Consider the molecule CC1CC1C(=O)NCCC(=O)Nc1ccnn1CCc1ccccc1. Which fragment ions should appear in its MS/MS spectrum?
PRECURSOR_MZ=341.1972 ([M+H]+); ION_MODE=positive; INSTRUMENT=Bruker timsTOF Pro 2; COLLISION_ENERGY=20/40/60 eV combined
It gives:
s above 30% of base peak: 83.0493 [C5H7O+],105.0702 [C8H9+],154.0867 [C8H12NO2+],188.1186 [C11H14N3+],341.1981 [C19H25N4O2+] | m 5-30%: 77.0388 [C6H5+],79.0545 [C6H7+],103.0546 [C8H7+],112.0761 [C6H10NO+],134.0969,242.1294 [C14H16N3O+],259.1559 [C14H19N4O+] | w below 5%: 120.0559 [C6H6N3+],138.0662 [C6H8N3O+]
CCS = 183.9
